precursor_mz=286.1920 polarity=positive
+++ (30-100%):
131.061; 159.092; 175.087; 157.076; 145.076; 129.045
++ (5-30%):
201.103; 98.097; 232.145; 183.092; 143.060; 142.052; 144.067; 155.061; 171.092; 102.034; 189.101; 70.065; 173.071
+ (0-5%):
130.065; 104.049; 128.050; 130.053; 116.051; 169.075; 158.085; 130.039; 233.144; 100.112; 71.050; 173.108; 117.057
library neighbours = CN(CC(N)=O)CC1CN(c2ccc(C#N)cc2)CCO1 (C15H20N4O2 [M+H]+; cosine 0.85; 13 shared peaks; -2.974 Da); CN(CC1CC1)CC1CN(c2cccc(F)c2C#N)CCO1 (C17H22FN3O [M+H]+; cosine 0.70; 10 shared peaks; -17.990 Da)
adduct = [M+H]+
candidate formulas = C17H23N3O (+2.1 ppm), C7H21F2N9O (+3.5 ppm), C11H25F2N3O3 (-5.9 ppm), C14H27N3OS (-9.7 ppm); 11 CHNOPSFCl formulas within 10 ppm
formula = C17H23N3O
fragments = 201.103 C12H13N2O+; 175.087 C10H11N2O+; 159.092 C10H11N2+; 157.076 C10H9N2+; 145.076 C9H9N2+; 131.061 C8H7N2+; 129.045 C8H5N2+; 98.097 C6H12N+
smiles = CN(CC1CC1)CC1CN(c2ccc(C#N)cc2)CCO1
instrument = Bruker timsTOF Pro 2
collision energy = 40 eV
ccs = 178.8
